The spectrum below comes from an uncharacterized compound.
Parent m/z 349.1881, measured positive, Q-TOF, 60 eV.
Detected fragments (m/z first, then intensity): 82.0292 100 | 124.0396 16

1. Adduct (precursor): [M+H]+
2. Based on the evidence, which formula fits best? C17H24N4O4
3. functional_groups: amide
4. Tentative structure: Cc1noc(C)c1C(=O)NC(c1nc(C(C)C)no1)C1CCOCC1
